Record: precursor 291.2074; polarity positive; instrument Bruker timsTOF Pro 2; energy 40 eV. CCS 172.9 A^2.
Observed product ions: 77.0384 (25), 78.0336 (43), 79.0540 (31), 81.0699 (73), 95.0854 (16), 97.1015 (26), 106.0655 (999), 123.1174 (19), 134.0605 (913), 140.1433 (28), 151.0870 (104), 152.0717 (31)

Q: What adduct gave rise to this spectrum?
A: [M+H]+
Q: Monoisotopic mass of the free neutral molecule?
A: 290.1994
Q: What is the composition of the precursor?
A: C17H27N2O2+
Q: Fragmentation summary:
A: 151.0870 C8H11N2O+; 134.0605 C8H8NO+; 106.0655 C7H8N+
Q: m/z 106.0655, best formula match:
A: C7H8N+
Q: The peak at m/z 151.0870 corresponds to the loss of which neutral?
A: C9H16O
Q: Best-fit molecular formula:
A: C17H26N2O2
Q: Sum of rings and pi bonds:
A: 6
Q: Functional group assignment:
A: amide; pyridine
Q: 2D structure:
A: C(NC(=O)C(C)c1cccnc1)C1CCOC1C(C)(C)C
Q: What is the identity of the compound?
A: N-{[(2S,3R)-2-tert-butyloxolan-3-yl]methyl}-2-(pyridin-3-yl)propanamide
